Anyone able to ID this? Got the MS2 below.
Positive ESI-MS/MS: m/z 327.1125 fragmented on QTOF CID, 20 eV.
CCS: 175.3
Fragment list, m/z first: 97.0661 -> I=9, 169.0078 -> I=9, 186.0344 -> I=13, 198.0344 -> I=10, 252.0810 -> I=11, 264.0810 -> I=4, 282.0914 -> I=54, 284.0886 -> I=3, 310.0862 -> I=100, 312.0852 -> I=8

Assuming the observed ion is [M+H]+, M is 327.1125 - 1.0073 = 326.1052 Da.
Against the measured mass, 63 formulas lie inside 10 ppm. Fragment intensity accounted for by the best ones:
C13H15F5N2O2 -0.4 ppm, 95%
C13H18N4O4S +1.1 ppm, 95%
C8H13F3N8O3 -3.2 ppm, 95%
C14H11FN8O +3.8 ppm, 97%
C10H17ClF2N6O2 -5.3 ppm, 96%
Tied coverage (C13H18N4O4S / C14H11FN8O). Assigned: C13H18N4O4S | +1.1 ppm | RDBE 7
Fragment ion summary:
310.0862 C13H16N3O4S+, loss of ammonia (H3N)
282.0914 C12H16N3O3S+, loss of formamide (or NH3 + CO) (CH3NO)
252.0810 C11H14N3O2S+, loss of C2H5NO2
198.0344 C7H8N3O2S+, loss of C6H11NO2
186.0344 C6H8N3O2S+, loss of C7H11NO2
169.0078 C6H5N2O2S+, loss of C7H14N2O2
97.0661 C6H9O+, loss of C7H10N4O3S
Rough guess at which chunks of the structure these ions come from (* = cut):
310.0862 *C(=O)C1(CNC(=O)c2csc(NC(C)=O)n2)CCOCC1
282.0914 *C1(CNC(=O)c2csc(NC(C)=O)n2)CCOCC1
198.0344 *CNC(=O)c1csc(NC(C)=O)n1
186.0344 *NC(=O)c1csc(NC(C)=O)n1
The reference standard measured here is N-[(4-carbamoyloxan-4-yl)methyl]-2-acetamido-1,3-thiazole-4-carboxamide, C13H18N4O4S, CC(=O)Nc1nc(C(=O)NCC2(C(N)=O)CCOCC2)cs1.
